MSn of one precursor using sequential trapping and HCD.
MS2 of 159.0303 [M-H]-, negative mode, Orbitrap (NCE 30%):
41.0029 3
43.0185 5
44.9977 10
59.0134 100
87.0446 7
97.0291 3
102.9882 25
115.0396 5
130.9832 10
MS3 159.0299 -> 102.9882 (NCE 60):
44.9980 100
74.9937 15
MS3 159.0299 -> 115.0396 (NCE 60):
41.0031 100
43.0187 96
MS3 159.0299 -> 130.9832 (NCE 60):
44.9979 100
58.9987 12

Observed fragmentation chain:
C6H7O5- -(CO2)-> C5H7O3-
1. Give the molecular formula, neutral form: C6H8O5
2. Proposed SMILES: O=C(O)CCCC(=O)C(=O)O
3. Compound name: 2-Oxoadipic acid
